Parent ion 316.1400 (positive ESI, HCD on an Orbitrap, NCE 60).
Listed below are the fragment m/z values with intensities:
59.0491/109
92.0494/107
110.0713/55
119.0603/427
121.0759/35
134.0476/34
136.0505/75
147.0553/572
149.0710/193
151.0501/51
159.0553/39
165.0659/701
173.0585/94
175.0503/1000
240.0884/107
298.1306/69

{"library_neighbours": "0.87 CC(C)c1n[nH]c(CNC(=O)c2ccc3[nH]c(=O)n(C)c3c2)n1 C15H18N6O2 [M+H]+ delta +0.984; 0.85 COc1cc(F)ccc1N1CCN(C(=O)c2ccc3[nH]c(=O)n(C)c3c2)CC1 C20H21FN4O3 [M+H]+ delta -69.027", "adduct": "[M+H]+", "candidate_formulas": "C15H17N5O3 (-1.3 ppm), C12H23F2NO4S (+3.6 ppm), C8H23ClN7O2P (-3.9 ppm), C9H23Cl2N7O (-4.4 ppm); 19 CHNOPSFCl formulas within 5 ppm", "formula": "C15H17N5O3", "precursor_ion": "C15H18N5O3+", "fragments": "175.0503 C9H7N2O2+; 149.0710 C8H9N2O+; 147.0553 C8H7N2O+; 119.0603 C7H7N2+; 59.0491 C3H7O+", "smiles": "COCCn1ccc(NC(=O)c2ccc3c(c2)[nH]c(=O)n3C)n1"}
